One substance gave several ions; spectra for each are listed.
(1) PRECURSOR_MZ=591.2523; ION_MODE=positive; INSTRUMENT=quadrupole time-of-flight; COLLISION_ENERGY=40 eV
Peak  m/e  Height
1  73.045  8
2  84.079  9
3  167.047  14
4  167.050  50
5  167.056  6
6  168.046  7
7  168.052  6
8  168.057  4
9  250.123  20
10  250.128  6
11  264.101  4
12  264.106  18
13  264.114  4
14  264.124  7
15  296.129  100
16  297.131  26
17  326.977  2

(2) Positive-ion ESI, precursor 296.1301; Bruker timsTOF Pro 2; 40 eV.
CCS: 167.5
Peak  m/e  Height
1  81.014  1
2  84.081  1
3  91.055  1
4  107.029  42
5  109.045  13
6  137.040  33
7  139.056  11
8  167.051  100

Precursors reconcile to 295.1225 from 591.2523 as [2M+H]+; 295.1228 from 296.1301 as [M+H]+.
Formula	C15H18FNO4
Fragments	from the [2M+H]+ precursor, 296.129 C15H19FNO4+; 167.050 C9H8FO2+; 84.079 C5H10N+
Smiles	OC(=O)C1(C)CCN(C(=O)c2ccc(F)c(COC)c2)C1
